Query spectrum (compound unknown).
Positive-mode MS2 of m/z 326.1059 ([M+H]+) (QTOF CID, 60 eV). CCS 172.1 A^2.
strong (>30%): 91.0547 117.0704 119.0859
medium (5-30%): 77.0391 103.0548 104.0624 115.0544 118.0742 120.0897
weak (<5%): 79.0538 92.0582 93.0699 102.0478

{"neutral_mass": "325.0984", "precursor_ion": "C15H20NO5S+", "diagnostic_ions": "91.0547 = benzyl/tropylium; 77.0391 = phenyl", "formula": "C15H19NO5S", "smiles": "CCc1ccccc1CC(=O)N1CCS(=O)(=O)CC1C(=O)O"}
